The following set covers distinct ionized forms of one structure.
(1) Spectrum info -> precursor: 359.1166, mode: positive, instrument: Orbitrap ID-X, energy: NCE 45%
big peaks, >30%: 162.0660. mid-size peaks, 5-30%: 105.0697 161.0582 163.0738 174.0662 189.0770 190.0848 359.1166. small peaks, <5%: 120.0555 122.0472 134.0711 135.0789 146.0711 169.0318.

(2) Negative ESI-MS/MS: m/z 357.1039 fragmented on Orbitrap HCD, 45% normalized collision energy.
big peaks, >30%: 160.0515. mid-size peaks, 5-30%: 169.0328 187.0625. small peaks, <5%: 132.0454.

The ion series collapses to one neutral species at 358.1093 from 359.1166 as [M+H]+, 358.1112 from 357.1039 as [M-H]-.
1. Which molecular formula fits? C17H18N4O3S
2. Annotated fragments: from the [M-H]- precursor, 187.0625 C9H7N4O-; 169.0328 C8H9O2S-; 160.0515 C8H6N3O-
3. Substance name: 7-[(2-ethylphenyl)sulfonyl]-5,6,7,8-tetrahydropyrazolo[1,5-a]pyrido[4,3-d]pyrimidin-9(1H)-one
4. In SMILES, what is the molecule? CCc1ccccc1S(=O)(=O)N1CCc2nc3cc[nH]n3c(=O)c2C1
